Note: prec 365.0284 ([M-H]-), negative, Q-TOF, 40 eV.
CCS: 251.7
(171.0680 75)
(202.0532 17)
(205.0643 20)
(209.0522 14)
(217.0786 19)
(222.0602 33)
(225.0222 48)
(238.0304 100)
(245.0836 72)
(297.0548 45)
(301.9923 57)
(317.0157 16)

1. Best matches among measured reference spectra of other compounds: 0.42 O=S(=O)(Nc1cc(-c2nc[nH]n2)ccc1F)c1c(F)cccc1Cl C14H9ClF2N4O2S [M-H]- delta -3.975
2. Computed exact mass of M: 366.0354
3. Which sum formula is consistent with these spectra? C15H12ClFN4O2S
4. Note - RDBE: 11
5. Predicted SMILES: Cc1nc(-c2cccc(NS(=O)(=O)c3c(F)cccc3Cl)c2)n[nH]1
